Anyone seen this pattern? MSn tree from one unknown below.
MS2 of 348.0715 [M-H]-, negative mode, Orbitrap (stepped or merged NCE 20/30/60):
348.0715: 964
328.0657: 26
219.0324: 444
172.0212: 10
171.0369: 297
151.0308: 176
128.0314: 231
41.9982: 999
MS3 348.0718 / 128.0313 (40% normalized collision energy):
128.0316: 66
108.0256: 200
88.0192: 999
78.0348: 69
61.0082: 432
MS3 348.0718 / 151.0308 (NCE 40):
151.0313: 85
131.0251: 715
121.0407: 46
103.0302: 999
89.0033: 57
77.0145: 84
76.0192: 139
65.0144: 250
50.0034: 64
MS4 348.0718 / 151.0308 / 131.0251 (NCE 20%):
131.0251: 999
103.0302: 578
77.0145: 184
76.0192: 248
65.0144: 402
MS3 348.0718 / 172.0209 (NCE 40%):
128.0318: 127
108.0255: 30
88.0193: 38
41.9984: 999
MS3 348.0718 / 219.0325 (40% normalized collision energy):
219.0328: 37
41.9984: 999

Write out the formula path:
C17H13ClF2N3O-, minus C11H9ClN2O gives C6H4F2N-
C17H13ClF2N3O-, minus C10H9ClFN gives C7H4FN2O-, minus FH gives C7H3N2O-
C17H13ClF2N3O-, minus C6H5F2N gives C11H8ClN2O-
- Formula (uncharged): C17H14ClF2N3O
- Canonical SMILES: O=C(NCCc1c[nH]c2ccc(Cl)cc12)C(F)(F)c1cccnc1
- Library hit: N-[2-(5-chloro-1H-indol-3-yl)ethyl]-2,2-difluoro-2-(pyridin-3-yl)acetamide
